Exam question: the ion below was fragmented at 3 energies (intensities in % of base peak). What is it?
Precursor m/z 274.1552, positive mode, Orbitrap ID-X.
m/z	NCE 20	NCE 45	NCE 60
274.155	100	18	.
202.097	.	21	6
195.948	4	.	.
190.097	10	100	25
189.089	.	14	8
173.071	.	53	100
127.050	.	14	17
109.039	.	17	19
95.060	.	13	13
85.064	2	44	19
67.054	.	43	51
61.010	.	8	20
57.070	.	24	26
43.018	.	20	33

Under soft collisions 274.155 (C15H20N3O2+) leads; under hard collisions 173.071 (C10H9N2O+) leads.
Adduct	[M+H]+
Fragments	202.097 C11H12N3O+, 190.097 C10H12N3O+, 189.089 C10H11N3O+, 173.071 C10H9N2O+, 85.064 C5H9O+, 67.054 C5H7+, 57.070 C4H9+, 43.018 C2H3O+
Formula	C15H19N3O2
Smiles	n1c(C)c(NCC2CCCO2)nc2ccc(OC)cc12
